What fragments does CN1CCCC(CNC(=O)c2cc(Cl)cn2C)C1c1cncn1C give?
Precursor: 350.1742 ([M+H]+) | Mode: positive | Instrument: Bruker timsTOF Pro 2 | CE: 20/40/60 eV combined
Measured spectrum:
mz | abundance
--- | ---
83.061 | 28
87.000 | 6
94.065 | 8
95.061 | 19
110.097 | 91
114.011 | 10
135.093 | 15
142.006 | 100
149.108 | 13
161.108 | 12
180.150 | 14
192.151 | 28
204.114 | 13
268.122 | 11
319.132 | 73
350.174 | 91
CCS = 187.4
